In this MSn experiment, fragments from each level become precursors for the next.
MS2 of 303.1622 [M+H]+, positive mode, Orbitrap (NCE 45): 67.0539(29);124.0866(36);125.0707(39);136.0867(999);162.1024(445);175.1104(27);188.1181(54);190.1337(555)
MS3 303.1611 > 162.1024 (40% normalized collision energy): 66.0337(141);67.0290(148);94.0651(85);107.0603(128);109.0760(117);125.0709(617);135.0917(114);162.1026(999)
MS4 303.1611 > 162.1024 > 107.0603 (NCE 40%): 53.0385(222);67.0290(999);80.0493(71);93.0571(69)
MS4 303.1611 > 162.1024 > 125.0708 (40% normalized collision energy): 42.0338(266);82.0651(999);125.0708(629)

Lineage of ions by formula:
C16H20FN4O+ -(C7H8FNO)-> C9H12N3+ -(C3H5N)-> C6H7N2+
Question: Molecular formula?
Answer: C16H19FN4O
Question: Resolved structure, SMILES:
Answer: Cc1cc(C)nc(N2CCC(COc3ccc(F)cn3)C2)n1
Question: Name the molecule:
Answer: 2-(3-{[(5-fluoropyridin-2-yl)oxy]methyl}pyrrolidin-1-yl)-4,6-dimethylpyrimidine
